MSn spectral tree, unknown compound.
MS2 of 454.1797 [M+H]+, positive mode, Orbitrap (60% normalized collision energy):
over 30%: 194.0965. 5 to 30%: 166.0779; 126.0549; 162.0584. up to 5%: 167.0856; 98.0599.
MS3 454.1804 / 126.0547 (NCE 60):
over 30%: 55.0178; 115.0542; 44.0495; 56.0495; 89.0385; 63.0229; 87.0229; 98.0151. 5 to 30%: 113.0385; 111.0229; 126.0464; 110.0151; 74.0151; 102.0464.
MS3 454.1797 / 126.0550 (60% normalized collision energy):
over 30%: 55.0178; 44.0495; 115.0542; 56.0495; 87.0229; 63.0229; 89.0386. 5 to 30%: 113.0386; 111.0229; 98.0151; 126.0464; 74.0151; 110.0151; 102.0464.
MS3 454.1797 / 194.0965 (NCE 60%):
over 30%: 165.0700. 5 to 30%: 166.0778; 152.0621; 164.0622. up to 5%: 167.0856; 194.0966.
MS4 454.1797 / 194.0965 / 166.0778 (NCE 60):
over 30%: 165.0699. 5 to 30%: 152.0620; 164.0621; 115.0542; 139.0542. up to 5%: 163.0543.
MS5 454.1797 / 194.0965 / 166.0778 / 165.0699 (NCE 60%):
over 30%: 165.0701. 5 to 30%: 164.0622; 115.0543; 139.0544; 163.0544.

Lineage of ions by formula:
C24H28N3O4S+, minus C18H20N2O2S gives C6H8NO2+
C24H28N3O4S+, minus C18H20N2O2S gives C6H8NO2+
C24H28N3O4S+, minus C10H16N2O4S gives C14H12N+, minus CH2N gives C13H10+, minus H gives C13H9+
1. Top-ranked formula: C24H27N3O4S
2. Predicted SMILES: O=C(NCCN1CCS(=O)(=O)CC1)C1CC(=O)N(c2ccc3c(c2)Cc2ccccc2-3)C1
